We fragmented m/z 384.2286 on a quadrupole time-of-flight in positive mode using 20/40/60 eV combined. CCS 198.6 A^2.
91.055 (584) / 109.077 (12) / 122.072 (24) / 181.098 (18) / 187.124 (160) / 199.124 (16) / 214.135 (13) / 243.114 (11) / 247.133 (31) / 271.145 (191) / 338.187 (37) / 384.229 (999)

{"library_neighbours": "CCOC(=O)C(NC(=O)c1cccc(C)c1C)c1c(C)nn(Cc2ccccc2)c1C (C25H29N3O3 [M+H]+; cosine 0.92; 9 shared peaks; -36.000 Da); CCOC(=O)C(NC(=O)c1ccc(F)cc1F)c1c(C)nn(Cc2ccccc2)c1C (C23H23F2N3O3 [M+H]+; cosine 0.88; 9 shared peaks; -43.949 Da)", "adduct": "[M+H]+", "formula": "C22H29N3O3", "fragments": "271.145 C16H19N2O2+; 187.124 C12H15N2+; 91.055 C7H7+", "smiles": "CCOC(=O)C(NC(=O)C1CCCC1)c1c(C)nn(Cc2ccccc2)c1C"}
